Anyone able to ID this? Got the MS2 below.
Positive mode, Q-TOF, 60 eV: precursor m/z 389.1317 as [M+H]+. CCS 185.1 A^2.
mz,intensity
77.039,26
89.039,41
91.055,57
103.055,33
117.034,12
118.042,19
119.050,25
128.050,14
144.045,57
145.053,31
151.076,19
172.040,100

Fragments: 119.050 C8H7O+
Formula: C20H18F2N2O4
Rdbe: 12
Groups: amide; methoxy; benzene ring; pyridine
Smiles: COc1ccc(CCNC(=O)c2c[nH]c(=O)c3ccccc23)cc1OC(F)F
